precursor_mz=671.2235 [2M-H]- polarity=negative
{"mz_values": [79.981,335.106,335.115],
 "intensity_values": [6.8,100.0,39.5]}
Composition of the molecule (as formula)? C16H20N2O4S. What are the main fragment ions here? 79.981 H2NO2S-. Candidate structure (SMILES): Cc1oc(C(=O)N(C)c2cccc(C(C)C)c2)cc1S(N)(=O)=O. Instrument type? Bruker timsTOF Pro 2. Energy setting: 40 eV. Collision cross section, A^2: 244.4.
